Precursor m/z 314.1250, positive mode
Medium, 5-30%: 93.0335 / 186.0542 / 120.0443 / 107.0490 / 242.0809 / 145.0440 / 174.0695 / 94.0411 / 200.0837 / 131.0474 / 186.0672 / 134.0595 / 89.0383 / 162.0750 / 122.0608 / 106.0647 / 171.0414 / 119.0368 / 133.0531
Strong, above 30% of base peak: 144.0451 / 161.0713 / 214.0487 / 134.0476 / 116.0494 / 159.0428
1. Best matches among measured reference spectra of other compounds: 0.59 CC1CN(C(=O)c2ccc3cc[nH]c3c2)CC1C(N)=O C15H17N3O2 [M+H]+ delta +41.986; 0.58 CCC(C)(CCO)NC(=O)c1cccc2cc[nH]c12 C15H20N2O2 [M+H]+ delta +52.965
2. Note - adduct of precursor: [M+H]+
3. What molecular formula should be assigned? C15H15N5O3
4. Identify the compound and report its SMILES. Cn1c(=O)c2c(nc3n2CCN3c2cccc(O)c2)n(C)c1=O
5. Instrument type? Bruker timsTOF Pro 2
6. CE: 60 eV
7. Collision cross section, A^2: 173.4
